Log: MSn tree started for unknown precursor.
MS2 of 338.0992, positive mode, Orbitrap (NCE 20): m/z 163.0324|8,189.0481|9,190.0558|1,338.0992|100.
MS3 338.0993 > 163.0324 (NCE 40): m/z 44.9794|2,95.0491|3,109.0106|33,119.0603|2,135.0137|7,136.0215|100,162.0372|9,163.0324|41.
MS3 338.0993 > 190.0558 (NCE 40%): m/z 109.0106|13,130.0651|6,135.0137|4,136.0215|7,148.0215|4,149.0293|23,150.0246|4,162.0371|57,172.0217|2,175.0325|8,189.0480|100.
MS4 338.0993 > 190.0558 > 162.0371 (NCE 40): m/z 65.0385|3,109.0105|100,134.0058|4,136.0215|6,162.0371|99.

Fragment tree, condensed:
C15H20N3O2S2+ -(C7H13NO2S)-> C8H7N2S+
C15H20N3O2S2+ -(C5H10NO2S)-> C10H10N2S+ -(CH2N)-> C9H8NS+
Question: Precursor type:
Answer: [M+H]+
Question: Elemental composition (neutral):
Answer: C15H19N3O2S2
Question: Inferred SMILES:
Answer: CN(CC1CN(c2nc3ccccc3s2)C1)S(=O)(=O)C1CC1
